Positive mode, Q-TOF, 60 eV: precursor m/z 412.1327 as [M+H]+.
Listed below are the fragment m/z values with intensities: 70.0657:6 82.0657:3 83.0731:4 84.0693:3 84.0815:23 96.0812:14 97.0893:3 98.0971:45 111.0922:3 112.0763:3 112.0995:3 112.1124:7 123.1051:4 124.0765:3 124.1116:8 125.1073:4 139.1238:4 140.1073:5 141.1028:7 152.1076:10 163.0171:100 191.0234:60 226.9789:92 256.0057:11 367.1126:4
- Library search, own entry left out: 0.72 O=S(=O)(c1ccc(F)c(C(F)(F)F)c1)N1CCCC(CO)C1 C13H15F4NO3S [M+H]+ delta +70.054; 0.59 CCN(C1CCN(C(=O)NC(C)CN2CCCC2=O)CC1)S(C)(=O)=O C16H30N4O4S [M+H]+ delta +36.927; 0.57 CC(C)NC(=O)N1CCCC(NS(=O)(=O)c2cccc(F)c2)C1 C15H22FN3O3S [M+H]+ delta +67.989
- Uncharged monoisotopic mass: 411.1240
- Candidate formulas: C21H27ClFNS2 (-0.8 ppm), C13H21Cl2F2N9 (-2.6 ppm), C16H21F4N3O3S (+3.5 ppm), C23H19F2NO4 (-6.8 ppm), C12H23ClF4N5O2P (+9.8 ppm); 176 CHNOPSFCl formulas within 10 ppm
- Which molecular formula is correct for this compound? C16H21F4N3O3S
- Fragment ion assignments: 226.9789 C7H3F4O2S+; 141.1028 C7H13N2O+; 124.1116 C8H14N+; 112.1124 C7H14N+; 98.0971 C6H12N+; 96.0812 C6H10N+; 84.0815 C5H10N+; 70.0657 C4H8N+
- Calculate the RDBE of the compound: 6
- Groups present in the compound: amide; tertiary amine; sulfonamide; benzene ring; piperidine; trifluoromethyl; aryl fluoride
- SMILES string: NC(=O)C1CCCN(CCCNS(=O)(=O)c2ccc(F)c(C(F)(F)F)c2)C1
- What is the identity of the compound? 1-{3-[4-fluoro-3-(trifluoromethyl)benzenesulfonamido]propyl}piperidine-3-carboxamide
